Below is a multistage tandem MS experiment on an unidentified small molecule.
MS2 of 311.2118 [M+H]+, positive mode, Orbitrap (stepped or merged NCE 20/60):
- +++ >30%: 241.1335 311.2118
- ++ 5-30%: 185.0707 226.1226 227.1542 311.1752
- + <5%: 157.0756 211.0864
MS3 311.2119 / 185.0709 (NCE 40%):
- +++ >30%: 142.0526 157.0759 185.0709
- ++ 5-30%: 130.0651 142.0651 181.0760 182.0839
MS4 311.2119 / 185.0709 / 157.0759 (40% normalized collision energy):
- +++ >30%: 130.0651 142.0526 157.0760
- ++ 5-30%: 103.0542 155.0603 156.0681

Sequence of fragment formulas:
C20H27N2O+, minus C9H18 gives C11H9N2O+, minus CO gives C10H9N2+
Formula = C20H26N2O
Smiles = CCCCCNc1c2c(nc3ccccc13)CC(C)(C)CC2=O
